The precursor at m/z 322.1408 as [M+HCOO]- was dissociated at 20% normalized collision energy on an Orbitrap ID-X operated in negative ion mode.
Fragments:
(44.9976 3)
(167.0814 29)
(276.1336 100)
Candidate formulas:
C14H19N3O3 (-0.2 ppm), C12H21F2N3S (+0.6 ppm), C9H20ClN7O (+2.9 ppm), C9H19F4N3O2 (+4.5 ppm); 6 CHNOPSFCl formulas within 5 ppm
What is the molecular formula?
C14H19N3O3
What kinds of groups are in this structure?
amide
Proposed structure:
NC(=O)C1(NC(=O)c2cc(C3CC3)no2)CCCCC1
